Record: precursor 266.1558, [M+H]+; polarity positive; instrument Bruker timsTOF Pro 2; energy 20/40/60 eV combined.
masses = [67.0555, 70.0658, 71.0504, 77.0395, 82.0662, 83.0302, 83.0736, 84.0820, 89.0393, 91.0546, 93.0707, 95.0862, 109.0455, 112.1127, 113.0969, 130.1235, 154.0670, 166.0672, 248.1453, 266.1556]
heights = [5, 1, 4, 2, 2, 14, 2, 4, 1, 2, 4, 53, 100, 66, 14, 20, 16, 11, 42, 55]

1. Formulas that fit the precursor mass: C8H20FN7S (+0.1 ppm), C12H21F2NO3 (-1.6 ppm), C15H20FNO2 (+2.7 ppm), C10H21ClFN5 (+5.9 ppm), C10H23N3O3S (+9.5 ppm); 8 CHNOPSFCl formulas within 10 ppm
2. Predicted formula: C15H20FNO2
3. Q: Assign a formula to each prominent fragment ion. 248.1453 C15H19FNO+, 130.1235 C7H16NO+, 112.1127 C7H14N+, 109.0455 C7H6F+, 95.0862 C7H11+
4. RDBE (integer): 6
5. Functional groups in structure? amide, alcohol, benzene ring, pyrrolidine, aryl fluoride
6. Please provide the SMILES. CCC1(CO)CCCN1C(=O)Cc1cccc(F)c1
